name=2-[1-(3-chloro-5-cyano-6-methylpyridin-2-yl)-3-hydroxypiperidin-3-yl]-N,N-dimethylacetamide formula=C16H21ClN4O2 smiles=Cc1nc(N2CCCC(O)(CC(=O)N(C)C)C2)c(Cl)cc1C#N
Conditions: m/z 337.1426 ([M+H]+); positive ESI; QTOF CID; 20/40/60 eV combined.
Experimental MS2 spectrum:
strong (>30%): 246.080 [C13H13ClN3+] 319.133 [C16H20ClN4O+]
medium (5-30%): 337.143 [C16H22ClN4O2+] 180.033 [C8H7ClN3+] 140.108 [C8H14NO+] 72.045 [C3H6NO+] 151.006 [C7H4ClN2+] 77.040 168.033 [C7H7ClN3+] 230.049 [C12H9ClN3+]
weak (<5%): 152.108 [C9H14NO+] 231.056 123.995 [C6H3ClN+] 79.055 [C6H7+] 218.049 [C11H9ClN3+] 94.066 [C6H8N+]
